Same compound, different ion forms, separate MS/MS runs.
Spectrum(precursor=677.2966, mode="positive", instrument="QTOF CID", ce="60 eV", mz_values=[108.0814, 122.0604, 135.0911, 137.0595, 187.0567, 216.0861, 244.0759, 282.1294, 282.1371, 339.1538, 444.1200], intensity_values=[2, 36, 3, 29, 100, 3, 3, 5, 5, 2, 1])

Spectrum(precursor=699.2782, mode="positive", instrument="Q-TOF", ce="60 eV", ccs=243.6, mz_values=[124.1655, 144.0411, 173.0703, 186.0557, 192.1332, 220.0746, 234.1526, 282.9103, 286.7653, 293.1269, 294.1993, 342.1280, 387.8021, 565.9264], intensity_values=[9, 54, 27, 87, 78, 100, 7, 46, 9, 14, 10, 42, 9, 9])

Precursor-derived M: 338.1447 from 677.2966 as [2M+H]+; 338.1445 from 699.2782 as [2M+Na]+.
formula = C17H20F2N2O3
fragments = from the [2M+Na]+ precursor, 220.0746 C10H12FNNaO2+
name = N-{[4-(difluoromethoxy)-3-methoxyphenyl]methyl}-N,3,5-trimethyl-1H-pyrrole-2-carboxamide
smiles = COc1cc(CN(C)C(=O)c2[nH]c(C)cc2C)ccc1OC(F)F
